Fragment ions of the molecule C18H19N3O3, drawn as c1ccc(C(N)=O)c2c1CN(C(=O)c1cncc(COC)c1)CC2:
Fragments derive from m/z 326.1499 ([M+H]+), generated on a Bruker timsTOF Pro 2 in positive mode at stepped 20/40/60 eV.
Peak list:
peak_mz;Abundance
77.0391;0.05
90.0343;0.09
91.0546;0.11
92.0501;0.16
93.0574;0.09
94.0656;0.09
115.0548;0.13
117.0704;0.08
119.0499;0.12
120.0449;0.73
122.0604;0.28
150.0554;0.13
152.0710;0.28
158.0605;0.07
161.0604;0.12
175.0871;0.08
277.0978;0.07
294.1241;0.24
309.1237;0.48
326.1505;1.00
